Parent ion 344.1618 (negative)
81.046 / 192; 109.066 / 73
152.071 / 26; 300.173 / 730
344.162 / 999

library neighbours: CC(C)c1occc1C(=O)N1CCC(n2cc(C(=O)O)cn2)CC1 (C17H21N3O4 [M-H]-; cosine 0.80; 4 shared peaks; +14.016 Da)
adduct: [M-H]-
formula: C18H23N3O4
neutral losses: CO2 (carbon dioxide) to 300.173
smiles: Cc1c(C(=O)O)cnn1C1CCN(C(=O)c2occc2C(C)C)CC1
name: 5-methyl-1-{1-[3-(propan-2-yl)furan-2-carbonyl]piperidin-4-yl}-1H-pyrazole-4-carboxylic acid
instrument: Bruker timsTOF Pro 2
collision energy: 20/40/60 eV combined
ccs: 201.0
